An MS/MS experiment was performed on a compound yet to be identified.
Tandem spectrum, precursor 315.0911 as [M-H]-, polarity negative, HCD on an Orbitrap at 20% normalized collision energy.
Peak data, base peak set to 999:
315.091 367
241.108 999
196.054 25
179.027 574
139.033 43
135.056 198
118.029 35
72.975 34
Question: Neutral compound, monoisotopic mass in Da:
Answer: 316.0994
Question: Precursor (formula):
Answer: C15H15N4O2S-
Question: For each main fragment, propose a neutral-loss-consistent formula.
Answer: 179.027 C8H7N2OS-; 139.033 C6H7N2S-; 135.056 C7H7N2O-
Question: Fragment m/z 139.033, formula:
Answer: C6H7N2S-
Question: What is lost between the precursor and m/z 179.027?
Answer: C7H8N2O
Question: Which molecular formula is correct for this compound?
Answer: C15H16N4O2S
Question: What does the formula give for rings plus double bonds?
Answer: 10
Question: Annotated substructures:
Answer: amide, phenol, thioether, benzene ring, pyrimidine
Question: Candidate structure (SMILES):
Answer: Cc1cc(C)nc(SCC(=O)NN=Cc2cccc(O)c2)n1
